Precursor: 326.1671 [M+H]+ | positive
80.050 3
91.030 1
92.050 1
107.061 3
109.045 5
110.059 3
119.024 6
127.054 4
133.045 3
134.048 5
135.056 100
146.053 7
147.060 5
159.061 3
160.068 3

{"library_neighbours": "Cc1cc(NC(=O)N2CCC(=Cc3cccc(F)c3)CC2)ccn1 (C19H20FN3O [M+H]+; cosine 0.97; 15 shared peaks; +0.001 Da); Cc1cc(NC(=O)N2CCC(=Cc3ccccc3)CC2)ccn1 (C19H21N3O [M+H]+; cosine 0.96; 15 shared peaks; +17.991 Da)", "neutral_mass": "325.1590", "formula": "C19H20FN3O", "diagnostic_ions": "109.045 = fluorobenzyl", "groups": "urea; benzene ring; pyridine; aryl fluoride", "smiles": "Cc1cc(NC(=O)N2CCC(=Cc3ccccc3F)CC2)ccn1", "instrument": "Bruker timsTOF Pro 2", "collision_energy": "60 eV", "ccs": "188.1"}
